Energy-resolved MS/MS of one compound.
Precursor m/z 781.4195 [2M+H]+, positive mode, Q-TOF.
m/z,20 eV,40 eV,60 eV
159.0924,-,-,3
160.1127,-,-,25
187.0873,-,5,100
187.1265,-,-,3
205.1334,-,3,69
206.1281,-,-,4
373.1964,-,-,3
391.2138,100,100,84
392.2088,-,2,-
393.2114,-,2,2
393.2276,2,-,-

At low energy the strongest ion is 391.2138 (C23H27N4O2+), but at high energy 187.0873 (C11H11N2O+) outgrows it.
{"fragments": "391.2138 C23H27N4O2+; 205.1334 C12H17N2O+; 187.0873 C11H11N2O+; 160.1127 C11H14N+", "formula": "C23H26N4O2", "smiles": "c1(N2CCCC(NC(=O)CCc3nc4c(C)cccc4[nH]3)C2=O)ccc(C)cc1", "name": "3-(4-methyl-1H-1,3-benzodiazol-2-yl)-N-[1-(4-methylphenyl)-2-oxopiperidin-3-yl]propanamide"}
